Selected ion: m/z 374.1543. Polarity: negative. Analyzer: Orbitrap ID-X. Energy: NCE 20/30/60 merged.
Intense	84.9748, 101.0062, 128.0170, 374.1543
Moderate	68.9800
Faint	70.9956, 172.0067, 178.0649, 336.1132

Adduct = [M-H]-
Formula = C19H25N3O3S
Precursor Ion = C19H24N3O3S-
Fragments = 128.0170 C5H6NOS-, 68.9800 C3HS-
Smiles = c1(C(=O)N(CCC)CCC)ccc(NC(=O)c2scnc2COC)cc1
